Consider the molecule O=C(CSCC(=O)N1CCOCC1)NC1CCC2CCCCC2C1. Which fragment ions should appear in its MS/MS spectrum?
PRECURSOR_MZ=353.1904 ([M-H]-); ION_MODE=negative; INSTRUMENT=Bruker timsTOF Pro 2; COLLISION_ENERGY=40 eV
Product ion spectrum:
strong (>30%): 194.1555 [C12H20NO-]
medium (5-30%): 150.1278 [C10H16N-] 159.0351 [C6H9NO2S-] 224.1119 [C12H18NOS-]
weak (<5%): 86.9915 [C3H3OS-] 128.0701 [C6H10NO2-] 176.1458 [C12H18N-]
